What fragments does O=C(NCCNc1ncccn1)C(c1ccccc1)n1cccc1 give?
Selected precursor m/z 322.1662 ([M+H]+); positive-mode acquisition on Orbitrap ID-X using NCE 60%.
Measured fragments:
**major** 122.071 [C6H8N3+], 156.081 [C11H10N+]
**moderate** 91.054 [C7H7+], 108.055 [C5H6N3+], 120.055 [C6H6N3+], 129.070, 132.081 [C9H10N+], 137.082 [C6H9N4+]
**minor** 80.049 [C5H6N+], 95.060 [C5H7N2+], 96.055 [C4H6N3+], 117.057 [C8H7N+]
